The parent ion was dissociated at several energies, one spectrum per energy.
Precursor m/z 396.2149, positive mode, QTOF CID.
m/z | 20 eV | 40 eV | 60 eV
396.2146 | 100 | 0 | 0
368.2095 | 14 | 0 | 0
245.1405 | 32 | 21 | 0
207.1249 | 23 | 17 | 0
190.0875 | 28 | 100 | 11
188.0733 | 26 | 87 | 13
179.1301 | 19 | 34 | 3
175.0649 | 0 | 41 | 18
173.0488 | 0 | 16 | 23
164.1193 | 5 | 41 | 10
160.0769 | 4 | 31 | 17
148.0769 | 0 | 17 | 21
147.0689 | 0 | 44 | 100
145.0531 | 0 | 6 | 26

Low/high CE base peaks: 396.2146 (C20H26N7O2+) / 147.0689 (C7H7N4+).
- Ionization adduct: [M+H]+
- Which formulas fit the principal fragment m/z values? 245.1405 C13H17N4O+; 207.1249 C10H15N4O+; 179.1301 C9H15N4+; 175.0649 C8H7N4O+; 164.1193 C9H14N3+; 147.0689 C7H7N4+; 145.0531 C7H5N4+
- Which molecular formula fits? C20H25N7O2
- Name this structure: 4-(5-ethyl-1H-1,2,4-triazol-3-yl)-1-[1-(4-methoxyphenyl)-5-methyl-1H-1,2,3-triazole-4-carbonyl]piperidine
- In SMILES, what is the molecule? CCc1nc(C2CCN(C(=O)c3nnn(-c4ccc(OC)cc4)c3C)CC2)n[nH]1
